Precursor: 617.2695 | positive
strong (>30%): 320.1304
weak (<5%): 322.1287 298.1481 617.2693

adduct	[2M+Na]+
formula	C15H23NO3S
instrument	Bruker timsTOF Pro 2
collision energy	20/40/60 eV combined
ccs	251.4
